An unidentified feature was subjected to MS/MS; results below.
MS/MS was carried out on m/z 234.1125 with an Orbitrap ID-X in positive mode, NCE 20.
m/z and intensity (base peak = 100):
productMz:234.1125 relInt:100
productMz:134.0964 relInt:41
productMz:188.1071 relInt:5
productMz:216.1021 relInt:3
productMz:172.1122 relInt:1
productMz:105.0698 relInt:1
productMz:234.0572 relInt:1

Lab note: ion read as [M+H]+, so M = 234.1125 - 1.0073 = 233.1052 Da.
How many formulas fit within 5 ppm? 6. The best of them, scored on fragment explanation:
C13H15NO3 +0.1 ppm, 100%
C11H17F2NS +1.1 ppm, 82%
C6H15N7OS -2.8 ppm, 0%
Assigning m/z 188.1071 as C12H14NO+ works for C13H15NO3; the same peak has no subformula in C11H17F2NS.
Fragment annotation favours C13H15NO3, with a +0.1 ppm error and RDBE of 7.
Explaining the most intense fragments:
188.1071 C12H14NO+, loss of formic acid (or H2O + CO) (CH2O2)
134.0964 C9H12N+, loss of C4H4O3
Each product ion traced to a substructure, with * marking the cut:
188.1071 *C1CC(=O)N(c2cccc(C)c2C)C1
134.0964 *CN(*)c1cccc(C)c1C
We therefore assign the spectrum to C1(C(=O)O)CC(=O)N(c2cccc(C)c2C)C1, a compound of formula C13H15NO3.
